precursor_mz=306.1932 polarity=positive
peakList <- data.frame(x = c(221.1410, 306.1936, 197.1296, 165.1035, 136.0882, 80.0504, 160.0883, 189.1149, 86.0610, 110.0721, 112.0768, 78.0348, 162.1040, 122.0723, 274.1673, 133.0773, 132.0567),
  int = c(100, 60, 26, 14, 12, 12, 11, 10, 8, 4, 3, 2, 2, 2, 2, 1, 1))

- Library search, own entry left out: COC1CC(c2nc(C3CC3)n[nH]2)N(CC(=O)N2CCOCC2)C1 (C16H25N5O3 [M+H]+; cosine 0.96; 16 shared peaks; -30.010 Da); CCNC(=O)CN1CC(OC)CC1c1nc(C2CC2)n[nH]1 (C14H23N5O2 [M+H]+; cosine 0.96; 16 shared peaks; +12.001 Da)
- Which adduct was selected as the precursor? [M+H]+
- Formula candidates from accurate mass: C15H23N5O2 (+2.5 ppm), C14H27NO6 (+6.8 ppm), C10H21F2N9 (-9.4 ppm); 10 CHNOPSFCl formulas within 10 ppm
- Molecular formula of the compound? C15H23N5O2
- Can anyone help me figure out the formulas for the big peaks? 221.1410 C11H17N4O+; 197.1296 C10H17N2O2+; 165.1035 C9H13N2O+
- SMILES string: COC1CC(c2nc(C3CC3)n[nH]2)N(CC(=O)N2CCC2)C1
- Which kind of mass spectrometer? Bruker timsTOF Pro 2
- CE: stepped 20/40/60 eV
- Collision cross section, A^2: 175.4
